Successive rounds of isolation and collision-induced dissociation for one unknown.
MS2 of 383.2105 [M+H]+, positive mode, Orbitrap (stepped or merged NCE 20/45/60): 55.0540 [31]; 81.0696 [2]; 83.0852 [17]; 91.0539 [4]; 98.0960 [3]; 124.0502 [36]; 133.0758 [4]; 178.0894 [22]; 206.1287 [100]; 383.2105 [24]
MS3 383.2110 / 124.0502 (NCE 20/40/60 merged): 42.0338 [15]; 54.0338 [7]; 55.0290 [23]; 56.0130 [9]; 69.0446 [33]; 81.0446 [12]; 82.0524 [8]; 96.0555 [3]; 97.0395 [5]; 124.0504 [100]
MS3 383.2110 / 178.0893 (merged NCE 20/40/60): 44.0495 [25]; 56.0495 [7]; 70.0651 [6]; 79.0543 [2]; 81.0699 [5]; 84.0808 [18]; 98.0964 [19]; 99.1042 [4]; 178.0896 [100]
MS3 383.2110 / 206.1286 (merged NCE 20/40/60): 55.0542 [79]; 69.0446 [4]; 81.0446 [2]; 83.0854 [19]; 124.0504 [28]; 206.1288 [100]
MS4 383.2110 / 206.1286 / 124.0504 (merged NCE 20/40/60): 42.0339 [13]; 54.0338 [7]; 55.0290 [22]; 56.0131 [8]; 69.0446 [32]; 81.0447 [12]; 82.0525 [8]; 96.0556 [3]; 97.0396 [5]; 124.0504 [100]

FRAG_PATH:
C18H31N4O3S+, minus C13H25NO2S gives C5H6N3O+
C18H31N4O3S+, minus C11H15N3O gives C7H16NO2S+
C18H31N4O3S+, minus C7H15NO2S gives C11H16N3O+, minus C6H10 gives C5H6N3O+
Question: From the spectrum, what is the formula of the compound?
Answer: C18H30N4O3S
Question: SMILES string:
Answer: Cn1cc(NC(=O)N2CCCC(CS(C)(=O)=O)C2)c(C2CCCCC2)n1
